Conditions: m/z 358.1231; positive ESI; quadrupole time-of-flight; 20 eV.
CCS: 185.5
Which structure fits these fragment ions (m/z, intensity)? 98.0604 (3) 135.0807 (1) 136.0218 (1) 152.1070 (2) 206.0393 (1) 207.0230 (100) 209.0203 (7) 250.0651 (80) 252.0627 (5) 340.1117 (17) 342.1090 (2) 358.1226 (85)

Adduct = [M+H]+
Neutral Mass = 357.1147
Candidate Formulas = C18H19N3O3S (+3.1 ppm), C16H21F2N3S2 (+3.7 ppm), C14H19N3O8 (-3.9 ppm), C13H20ClN7OS (+5.5 ppm), C15H23N3O3S2 (-6.3 ppm); 86 CHNOPSFCl formulas within 10 ppm
Formula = C18H19N3O3S
Precursor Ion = C18H20N3O3S+
Smiles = Cc1ccccc1OCCNC(=O)CCc1nnc(-c2ccsc2)o1
